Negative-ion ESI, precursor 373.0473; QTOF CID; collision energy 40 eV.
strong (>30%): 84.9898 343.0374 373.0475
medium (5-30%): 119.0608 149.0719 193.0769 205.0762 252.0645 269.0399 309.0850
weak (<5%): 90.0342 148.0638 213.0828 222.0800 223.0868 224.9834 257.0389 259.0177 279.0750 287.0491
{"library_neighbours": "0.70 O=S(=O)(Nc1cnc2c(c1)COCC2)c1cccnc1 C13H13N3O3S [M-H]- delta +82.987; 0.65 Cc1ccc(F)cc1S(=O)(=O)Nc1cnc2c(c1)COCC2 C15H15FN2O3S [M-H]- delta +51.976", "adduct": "[M-H]-", "candidate_formulas": "C12H18Cl2F2N4OS (-0.2 ppm), C15H13F3N2O4S (-0.6 ppm), C9H12F6N2O7 (-0.8 ppm), C12H20ClF5OS2 (-4.9 ppm), C11H9F3N8O2S (+6.5 ppm); 186 CHNOPSFCl formulas within 10 ppm", "formula": "C15H13F3N2O4S", "fragments": "343.0374 C14H10F3N2O3S-, 149.0719 C8H9N2O-, 84.9898 CF3O-", "neutral_losses": "CH2O (formaldehyde) to 343.0374", "groups": "sulfonamide; benzene ring; pyridine; trifluoromethyl", "smiles": "O=S(=O)(Nc1cnc2c(c1)COCC2)c1cccc(OC(F)(F)F)c1"}
